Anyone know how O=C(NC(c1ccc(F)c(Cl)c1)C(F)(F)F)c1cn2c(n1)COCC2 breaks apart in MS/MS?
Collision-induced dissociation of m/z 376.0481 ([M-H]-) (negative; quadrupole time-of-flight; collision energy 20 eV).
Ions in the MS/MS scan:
376.0482 <9%> <C15H11ClF4N3O2-> | 356.0422 <4%> <C15H10ClF3N3O2-> | 336.0362 <100%> <C15H9ClF2N3O2-> | 316.0306 <4%> <C15H8ClFN3O2->
308.0039 <6%> <C13H5ClF2N3O2-> | 306.0259 <21%> | 293.0177 <2%> | 286.0192 <5%>
258.0236 <2%> <C13H6ClFN3->
